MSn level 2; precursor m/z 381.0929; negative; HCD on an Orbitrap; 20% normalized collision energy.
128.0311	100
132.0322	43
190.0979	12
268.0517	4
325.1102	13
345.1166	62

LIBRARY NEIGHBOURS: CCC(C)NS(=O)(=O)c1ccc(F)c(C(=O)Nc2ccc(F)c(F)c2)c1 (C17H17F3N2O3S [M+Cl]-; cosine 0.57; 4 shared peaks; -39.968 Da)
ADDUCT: [M+Cl]-
FORMULA: C17H16F2N4O2
FRAGMENTS: 345.1166 C17H15F2N4O2-; 325.1102 C17H14FN4O2-; 190.0979 C10H12N3O-; 128.0311 C6H4F2N-
NEUTRAL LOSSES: ClH (hydrogen chloride) to 345.1166
SMILES: c1cc(NC(=O)Nc2c(F)cccc2F)cc2c(CN(C)C)noc12
